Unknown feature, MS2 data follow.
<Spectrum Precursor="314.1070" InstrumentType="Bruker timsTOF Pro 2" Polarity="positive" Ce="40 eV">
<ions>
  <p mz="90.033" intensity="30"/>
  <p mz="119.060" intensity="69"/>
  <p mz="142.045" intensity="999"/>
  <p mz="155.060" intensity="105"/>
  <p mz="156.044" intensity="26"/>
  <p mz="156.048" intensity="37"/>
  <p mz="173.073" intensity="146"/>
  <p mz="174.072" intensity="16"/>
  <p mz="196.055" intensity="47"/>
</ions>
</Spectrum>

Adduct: [M+H]+
Suggest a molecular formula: C15H15N5OS
Annotated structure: N#Cc1ccccc1NC(=O)CCSc1nncn1C1CC1
